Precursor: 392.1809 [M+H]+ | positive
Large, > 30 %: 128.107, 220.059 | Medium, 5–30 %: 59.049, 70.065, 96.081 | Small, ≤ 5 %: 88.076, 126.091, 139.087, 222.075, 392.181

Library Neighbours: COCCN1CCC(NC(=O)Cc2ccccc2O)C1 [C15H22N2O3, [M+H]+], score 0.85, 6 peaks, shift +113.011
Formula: C20H26FN3O2S
Precursor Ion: C20H27FN3O2S+
Fragments: 220.059 C12H11FNS+, 128.107 C7H14NO+, 96.081 C6H10N+
Smiles: COCCN1CCC(NC(=O)C(C)(C)c2csc(-c3ccccc3F)n2)C1
Instrument: Orbitrap ID-X
Collision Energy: 45% (normalized)
